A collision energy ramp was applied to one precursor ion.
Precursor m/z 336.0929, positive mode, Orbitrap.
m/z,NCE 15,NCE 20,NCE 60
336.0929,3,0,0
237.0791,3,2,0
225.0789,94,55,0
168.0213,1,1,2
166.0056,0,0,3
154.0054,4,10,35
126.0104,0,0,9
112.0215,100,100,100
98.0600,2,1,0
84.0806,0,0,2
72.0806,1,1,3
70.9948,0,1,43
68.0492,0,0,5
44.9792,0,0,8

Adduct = [M+H]+
Formula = C16H18ClN3OS
Smiles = Cc1ncc(CNc2ccc(Cl)cc2C(=O)N2CCCC2)s1
